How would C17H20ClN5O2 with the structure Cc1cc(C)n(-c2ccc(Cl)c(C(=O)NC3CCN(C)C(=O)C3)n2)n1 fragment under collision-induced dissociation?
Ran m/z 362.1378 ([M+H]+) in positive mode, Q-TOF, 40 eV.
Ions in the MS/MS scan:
>30%:
112.0761
5-30%:
171.0799	206.0489	234.0437
<5%:
251.0700
CCS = 178.5
